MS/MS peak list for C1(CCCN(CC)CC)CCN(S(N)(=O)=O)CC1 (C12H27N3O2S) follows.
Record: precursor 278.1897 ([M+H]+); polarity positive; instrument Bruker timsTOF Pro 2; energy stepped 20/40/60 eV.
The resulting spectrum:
[
74.096(3) C4H12N+
84.081(4) C5H10N+
86.097(4) C5H12N+
124.113(3) C8H14N+
126.128(68) C8H16N+
199.218(42) C12H27N2+
278.190(100) C12H28N3O2S+
]
